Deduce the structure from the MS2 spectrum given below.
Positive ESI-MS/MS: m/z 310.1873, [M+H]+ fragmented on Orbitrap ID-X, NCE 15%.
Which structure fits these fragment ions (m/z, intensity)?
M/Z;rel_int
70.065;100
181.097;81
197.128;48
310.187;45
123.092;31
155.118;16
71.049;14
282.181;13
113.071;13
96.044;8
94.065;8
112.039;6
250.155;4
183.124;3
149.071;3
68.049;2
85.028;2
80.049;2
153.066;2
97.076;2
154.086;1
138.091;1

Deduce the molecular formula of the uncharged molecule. C14H23N5O3. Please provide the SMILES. COCc1cn(C2CCN(C(=O)NC3CCOCC3)C2)nn1.
